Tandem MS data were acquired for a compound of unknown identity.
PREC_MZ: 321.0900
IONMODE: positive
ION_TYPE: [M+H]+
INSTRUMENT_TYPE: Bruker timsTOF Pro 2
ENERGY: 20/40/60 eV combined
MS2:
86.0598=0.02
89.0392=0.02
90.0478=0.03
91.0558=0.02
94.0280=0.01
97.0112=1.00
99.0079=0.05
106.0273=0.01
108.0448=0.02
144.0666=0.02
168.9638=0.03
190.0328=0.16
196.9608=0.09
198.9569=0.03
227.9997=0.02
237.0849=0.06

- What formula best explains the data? C15H16N2O4S
- Enter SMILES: O=C(O)C1CN(C(=O)c2cccn2Cc2cccs2)CCO1
